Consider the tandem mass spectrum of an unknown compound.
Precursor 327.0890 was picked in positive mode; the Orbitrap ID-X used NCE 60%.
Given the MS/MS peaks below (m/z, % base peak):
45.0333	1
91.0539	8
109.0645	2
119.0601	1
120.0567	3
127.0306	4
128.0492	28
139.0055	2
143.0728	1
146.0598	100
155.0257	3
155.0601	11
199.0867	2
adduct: [M+H]+
formula: C18H15ClN2O2
smiles: O=C(NCCOc1ccc(Cl)cc1)c1ccc2ccccc2n1
name: N-[2-(4-chlorophenoxy)ethyl]-2-quinolinecarboxamide
